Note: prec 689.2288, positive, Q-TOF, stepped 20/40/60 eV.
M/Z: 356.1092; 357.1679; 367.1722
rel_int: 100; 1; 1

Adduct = [2M+Na]+
Formula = C15H18F3NO4
